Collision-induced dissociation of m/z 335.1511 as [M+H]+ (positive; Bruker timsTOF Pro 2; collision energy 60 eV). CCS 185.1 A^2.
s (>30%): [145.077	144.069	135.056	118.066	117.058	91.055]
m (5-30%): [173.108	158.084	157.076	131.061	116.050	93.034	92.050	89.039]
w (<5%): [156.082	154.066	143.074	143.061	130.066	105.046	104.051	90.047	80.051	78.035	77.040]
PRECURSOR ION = C19H19N4O2+
FORMULA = C19H18N4O2
RDBE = 13
SMILES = c1ncccc1C1C(Nc2nc3ccccc3o2)CC(=O)N1C1CC1
